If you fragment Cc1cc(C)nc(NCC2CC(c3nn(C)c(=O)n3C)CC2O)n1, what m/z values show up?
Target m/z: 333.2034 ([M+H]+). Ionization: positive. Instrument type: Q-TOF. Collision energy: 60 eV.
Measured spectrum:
peak_list:
  67.0293: 18
  77.0386: 47
  79.0544: 27
  94.0654: 26
  95.0607: 11
  106.0653: 12
  107.0608: 79
  109.0756: 10
  114.0673: 16
  119.0611: 14
  120.0679: 12
  124.0874: 19
  126.0666: 25
  135.0929: 10
  136.0872: 100
  164.0822: 11
